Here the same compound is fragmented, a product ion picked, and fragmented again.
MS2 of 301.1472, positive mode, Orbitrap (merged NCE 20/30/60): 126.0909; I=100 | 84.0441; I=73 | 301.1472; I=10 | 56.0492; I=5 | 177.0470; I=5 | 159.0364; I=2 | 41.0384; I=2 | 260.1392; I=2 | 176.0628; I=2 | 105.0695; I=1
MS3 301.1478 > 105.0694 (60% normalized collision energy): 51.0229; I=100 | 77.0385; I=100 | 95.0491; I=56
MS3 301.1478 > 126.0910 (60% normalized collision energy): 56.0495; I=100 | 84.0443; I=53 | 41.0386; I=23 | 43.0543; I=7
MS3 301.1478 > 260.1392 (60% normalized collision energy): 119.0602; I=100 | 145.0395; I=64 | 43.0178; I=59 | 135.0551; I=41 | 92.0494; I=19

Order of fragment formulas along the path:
C13H19F2N4O2+ -(C6H7F2N3O)-> C7H12NO+
- What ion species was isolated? [M+H]+
- Deduce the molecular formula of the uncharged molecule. C13H18F2N4O2
- Tentative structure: C1C(=O)N(C(C)C)CC1NC(=O)c1cc(C(F)F)n(C)n1
